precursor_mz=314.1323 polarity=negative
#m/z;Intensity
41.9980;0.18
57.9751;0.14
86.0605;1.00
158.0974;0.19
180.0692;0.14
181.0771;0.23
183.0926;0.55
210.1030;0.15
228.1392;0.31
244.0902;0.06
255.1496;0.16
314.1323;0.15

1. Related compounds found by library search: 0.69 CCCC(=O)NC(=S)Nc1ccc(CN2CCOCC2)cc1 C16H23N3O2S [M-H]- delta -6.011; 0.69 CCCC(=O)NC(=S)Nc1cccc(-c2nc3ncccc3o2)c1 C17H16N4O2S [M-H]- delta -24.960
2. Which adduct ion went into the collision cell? [M-H]-
3. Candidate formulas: C11H24Cl2FN5 (+0.9 ppm), C9H25N5O3S2 (-1.0 ppm), C17H21N3OS (-3.0 ppm), C11H26ClN3O3S (+3.9 ppm); 18 CHNOPSFCl formulas within 5 ppm
4. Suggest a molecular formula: C17H21N3OS
5. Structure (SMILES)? CCCC(=O)NC(=S)Nc1ccc(C2(C#N)CCCC2)cc1
6. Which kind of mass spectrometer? Orbitrap ID-X, MSn scans merged into one pseudo-MS2
7. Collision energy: NCE 20/30/40/60 merged
